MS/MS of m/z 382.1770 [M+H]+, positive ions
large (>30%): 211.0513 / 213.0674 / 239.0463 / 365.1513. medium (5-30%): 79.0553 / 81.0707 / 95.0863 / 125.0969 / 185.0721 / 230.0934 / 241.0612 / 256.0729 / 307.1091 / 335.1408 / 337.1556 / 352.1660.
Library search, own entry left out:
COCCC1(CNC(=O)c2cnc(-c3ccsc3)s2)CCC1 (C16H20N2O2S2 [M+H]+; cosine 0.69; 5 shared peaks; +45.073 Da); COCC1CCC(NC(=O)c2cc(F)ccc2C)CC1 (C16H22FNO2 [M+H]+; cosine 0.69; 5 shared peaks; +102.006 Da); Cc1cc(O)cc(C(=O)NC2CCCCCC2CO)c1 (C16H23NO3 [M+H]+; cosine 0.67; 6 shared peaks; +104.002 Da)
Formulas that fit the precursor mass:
C21H23N3O4 (+2.3 ppm), C19H20FN7O (-4.2 ppm), C16H23F4N3O3 (+5.7 ppm), C16H21F2N7O2 (-7.2 ppm); 78 CHNOPSFCl formulas within 10 ppm
Composition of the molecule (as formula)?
C21H23N3O4
Predicted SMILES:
O(c1cccc(C(N)=O)c1)c1ccc(NC(=O)C2(C3CC3)CCOCC2)cn1
Instrument:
Bruker timsTOF Pro 2
CE:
40 eV
CCS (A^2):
203.2
